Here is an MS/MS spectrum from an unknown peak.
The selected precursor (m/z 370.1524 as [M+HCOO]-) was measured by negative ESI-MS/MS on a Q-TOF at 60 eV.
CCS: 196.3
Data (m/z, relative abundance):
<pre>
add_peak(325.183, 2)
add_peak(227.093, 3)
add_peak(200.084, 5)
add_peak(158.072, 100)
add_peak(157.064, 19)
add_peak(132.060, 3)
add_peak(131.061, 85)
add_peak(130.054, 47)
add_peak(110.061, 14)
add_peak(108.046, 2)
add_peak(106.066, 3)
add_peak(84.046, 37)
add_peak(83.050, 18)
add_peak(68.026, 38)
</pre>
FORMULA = C17H19N5O2
SMILES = Cc1cc(-n2cncn2)ccc1C(=O)N1CC(NC(=O)C2CC2)C1
